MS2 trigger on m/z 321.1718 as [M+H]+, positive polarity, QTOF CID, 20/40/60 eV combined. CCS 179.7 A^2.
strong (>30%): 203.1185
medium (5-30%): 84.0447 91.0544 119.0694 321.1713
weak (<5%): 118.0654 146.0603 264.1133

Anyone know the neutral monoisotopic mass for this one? 320.1637
Precursor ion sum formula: C19H21N4O+
Major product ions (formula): 203.1185 C12H15N2O+, 146.0603 C9H8NO+, 91.0544 C7H7+, 84.0447 C4H6NO+
Give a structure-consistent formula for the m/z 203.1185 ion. C12H15N2O+
Which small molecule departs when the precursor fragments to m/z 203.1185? C7H6N2
List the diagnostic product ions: 91.0544 = benzyl/tropylium
Which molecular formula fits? C19H20N4O
Calculate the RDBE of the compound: 12
Key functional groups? urea; benzene ring; imidazole
What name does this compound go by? N-({4-[(1H-1,3-benzodiazol-1-yl)methyl]phenyl}methyl)azetidine-1-carboxamide
SMILES: O=C(NCc1ccc(Cn2cnc3ccccc32)cc1)N1CCC1
